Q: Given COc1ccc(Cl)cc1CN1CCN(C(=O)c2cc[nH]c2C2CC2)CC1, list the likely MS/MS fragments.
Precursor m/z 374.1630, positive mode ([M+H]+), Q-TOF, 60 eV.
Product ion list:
strong (>30%): 79.055 [C6H7+] 106.066 [C7H8N+]
medium (5-30%): 77.039 [C6H5+] 125.016 [C7H6Cl+] 134.060 [C8H8NO+] 155.026 [C8H8ClO+]
weak (<5%): 89.039 [C7H5+] 105.058 [C7H7N+]
Ion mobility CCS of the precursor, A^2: 194.7
